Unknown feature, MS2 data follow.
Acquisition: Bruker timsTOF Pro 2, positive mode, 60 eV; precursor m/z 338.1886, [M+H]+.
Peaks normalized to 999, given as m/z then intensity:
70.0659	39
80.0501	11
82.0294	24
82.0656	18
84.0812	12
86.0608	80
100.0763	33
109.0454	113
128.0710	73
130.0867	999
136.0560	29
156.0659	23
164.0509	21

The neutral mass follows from [M+H]+ as 338.1886 - 1.0073 = 337.1813 Da.
Filtering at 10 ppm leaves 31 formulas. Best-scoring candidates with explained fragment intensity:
C17H24FN3O3 +3.4 ppm, 100%
C11H25FN7O2P +6.5 ppm, 97%
C10H21F2N9O2 +8.0 ppm, 95%
C12H27N5O4S +8.7 ppm, 92%
The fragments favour C17H24FN3O3 (+3.4 ppm; RDBE 7).
Explained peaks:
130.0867 C6H12NO2+, loss of C11H13FN2O
128.0710 C6H10NO2+, loss of C11H15FN2O
109.0454 C7H6F+, loss of C10H19N3O3; fluorobenzyl
86.0608 C4H8NO+, loss of C13H17FN2O2
70.0659 C4H8N+, loss of C13H17FN2O3
Annotation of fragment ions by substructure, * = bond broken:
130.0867 *N1CC2COCC(C1)O2
128.0710 *N1CC2COCC(C1)O2
We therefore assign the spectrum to CN(C)Cc1ccc(CNC(=O)N2CC3COCC(C2)O3)cc1F, a compound of formula C17H24FN3O3.
